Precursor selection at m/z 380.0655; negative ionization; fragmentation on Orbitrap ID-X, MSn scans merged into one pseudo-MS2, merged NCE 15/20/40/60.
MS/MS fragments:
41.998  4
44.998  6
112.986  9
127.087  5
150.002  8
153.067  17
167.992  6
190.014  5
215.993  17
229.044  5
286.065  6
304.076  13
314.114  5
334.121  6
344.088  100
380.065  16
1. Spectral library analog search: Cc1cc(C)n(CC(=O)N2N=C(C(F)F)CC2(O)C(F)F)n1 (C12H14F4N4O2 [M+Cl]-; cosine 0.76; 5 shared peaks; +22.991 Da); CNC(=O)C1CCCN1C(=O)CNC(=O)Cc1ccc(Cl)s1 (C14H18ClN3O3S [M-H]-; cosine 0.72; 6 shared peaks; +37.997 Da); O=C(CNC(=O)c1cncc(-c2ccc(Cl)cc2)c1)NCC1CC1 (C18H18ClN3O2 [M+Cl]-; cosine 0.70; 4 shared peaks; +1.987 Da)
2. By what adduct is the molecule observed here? [M+Cl]-
3. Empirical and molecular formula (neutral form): C14H17F2N3O3S
4. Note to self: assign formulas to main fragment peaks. 344.088 C14H16F2N3O3S-, 304.076 C14H14N3O3S-, 215.993 C8H4F2NO2S-, 190.014 C7H6F2NOS-, 153.067 C7H9N2O2-, 150.002 C7H4NOS-, 127.087 C6H11N2O-, 112.986 C5H2FS-
5. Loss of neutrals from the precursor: ClH (hydrogen chloride) to 344.088
6. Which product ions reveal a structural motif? 41.998 = cyanate
7. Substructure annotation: amide; pyrrolidine; thiophene
8. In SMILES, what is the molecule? N1(C(=O)CNC(=O)c2ccsc2C(F)F)CCCC1C(=O)NC
